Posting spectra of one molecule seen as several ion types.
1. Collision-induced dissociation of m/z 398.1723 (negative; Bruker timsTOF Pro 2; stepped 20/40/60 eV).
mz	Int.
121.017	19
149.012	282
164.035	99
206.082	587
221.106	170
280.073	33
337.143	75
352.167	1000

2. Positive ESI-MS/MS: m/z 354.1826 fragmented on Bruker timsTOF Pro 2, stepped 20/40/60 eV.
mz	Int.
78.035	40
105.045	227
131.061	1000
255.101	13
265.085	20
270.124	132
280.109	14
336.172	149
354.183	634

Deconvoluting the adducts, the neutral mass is 353.1741 from 398.1723 as [M+HCOO]-, 353.1753 from 354.1826 as [M+H]+.
1. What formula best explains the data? C20H23N3O3
2. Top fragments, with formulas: from the [M+H]+ precursor, 336.172 C20H22N3O2+, 270.124 C15H16N3O2+, 131.061 C8H7N2+
3. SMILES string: CCC(C)C(=O)Nc1ccc(OC)c(OCc2cn3ccccc3n2)c1
